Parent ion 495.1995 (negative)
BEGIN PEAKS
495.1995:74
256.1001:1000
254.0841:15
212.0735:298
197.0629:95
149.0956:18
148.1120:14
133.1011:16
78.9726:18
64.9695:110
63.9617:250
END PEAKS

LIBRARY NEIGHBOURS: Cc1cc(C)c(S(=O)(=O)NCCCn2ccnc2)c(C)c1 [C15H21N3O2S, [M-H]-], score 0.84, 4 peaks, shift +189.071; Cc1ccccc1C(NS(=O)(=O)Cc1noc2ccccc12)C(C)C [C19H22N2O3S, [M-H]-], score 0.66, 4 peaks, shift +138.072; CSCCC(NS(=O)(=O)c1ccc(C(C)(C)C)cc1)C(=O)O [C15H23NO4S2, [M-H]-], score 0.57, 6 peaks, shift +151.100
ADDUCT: [M-H]-
NEUTRAL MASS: 496.2066
FORMULA: C24H36N2O5S2
RDBE: 8
SMILES: Cc1cc(C)c(C)c(S(=O)(=O)NCCN(CCO)S(=O)(=O)c2c(C)c(C)cc(C)c2C)c1C
INSTRUMENT: Orbitrap ID-X
COLLISION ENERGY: merged NCE 20/30/60
